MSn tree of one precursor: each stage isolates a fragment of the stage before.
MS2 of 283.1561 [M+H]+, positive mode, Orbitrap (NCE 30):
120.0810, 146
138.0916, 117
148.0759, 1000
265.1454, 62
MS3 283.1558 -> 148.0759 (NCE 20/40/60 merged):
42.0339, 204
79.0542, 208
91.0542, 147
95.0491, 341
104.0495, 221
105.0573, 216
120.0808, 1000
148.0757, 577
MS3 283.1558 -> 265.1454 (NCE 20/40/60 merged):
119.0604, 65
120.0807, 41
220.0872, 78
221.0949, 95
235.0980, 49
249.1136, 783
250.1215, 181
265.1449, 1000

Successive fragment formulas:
C16H19N4O+ -(C7H9N3)-> C9H10NO+
C16H19N4O+ -(H2O)-> C16H17N4+
FORMULA	C16H18N4O
SMILES	CN(C)c1cccc(C(=O)Nc2nccnc2C2CC2)c1
